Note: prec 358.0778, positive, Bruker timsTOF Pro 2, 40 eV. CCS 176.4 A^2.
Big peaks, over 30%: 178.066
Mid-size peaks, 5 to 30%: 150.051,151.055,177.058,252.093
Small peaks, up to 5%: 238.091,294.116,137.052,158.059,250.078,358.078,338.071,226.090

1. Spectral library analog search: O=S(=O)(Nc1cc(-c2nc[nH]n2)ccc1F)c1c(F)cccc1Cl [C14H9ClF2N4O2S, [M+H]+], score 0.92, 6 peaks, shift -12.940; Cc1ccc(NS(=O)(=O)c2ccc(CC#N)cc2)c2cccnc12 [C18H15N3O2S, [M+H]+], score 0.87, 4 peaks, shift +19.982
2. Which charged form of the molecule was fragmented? [M+H]+
3. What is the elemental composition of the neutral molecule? C16H12FN5O2S
4. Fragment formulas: 177.058 C8H6FN4+
5. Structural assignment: Cc1cccc(S(=O)(=O)Nc2cc(-c3nc[nH]n3)ccc2F)c1C#N
